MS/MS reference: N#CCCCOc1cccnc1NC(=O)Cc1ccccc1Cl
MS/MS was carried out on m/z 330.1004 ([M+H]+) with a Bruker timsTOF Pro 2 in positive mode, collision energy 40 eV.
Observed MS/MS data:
[93.045, 3.2] [94.029, 5.7] [110.048, 24.0] [111.056, 72.3] [125.016, 61.7] [133.040, 3.5] [161.071, 10.4] [178.098, 100.0]
CCS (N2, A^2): 172.7
